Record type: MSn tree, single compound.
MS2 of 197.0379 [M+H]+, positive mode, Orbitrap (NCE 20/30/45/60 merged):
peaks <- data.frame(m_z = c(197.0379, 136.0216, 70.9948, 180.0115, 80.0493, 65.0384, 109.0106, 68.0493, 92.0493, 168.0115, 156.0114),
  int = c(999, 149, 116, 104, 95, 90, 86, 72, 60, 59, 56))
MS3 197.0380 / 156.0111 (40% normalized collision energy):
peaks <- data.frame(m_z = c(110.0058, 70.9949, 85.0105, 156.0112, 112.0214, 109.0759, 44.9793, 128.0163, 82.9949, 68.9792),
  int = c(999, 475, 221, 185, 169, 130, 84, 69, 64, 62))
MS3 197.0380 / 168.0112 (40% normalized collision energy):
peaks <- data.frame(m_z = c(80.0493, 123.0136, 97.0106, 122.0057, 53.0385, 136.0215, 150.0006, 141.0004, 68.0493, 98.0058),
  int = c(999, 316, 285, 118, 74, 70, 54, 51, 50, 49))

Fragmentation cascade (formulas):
C8H9N2O2S+, minus C2H3N gives C6H6NO2S+
C8H9N2O2S+, minus CH3N gives C7H6NO2S+
1. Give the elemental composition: C8H8N2O2S
2. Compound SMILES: Cc1nn(C)c2sc(C(=O)O)cc12
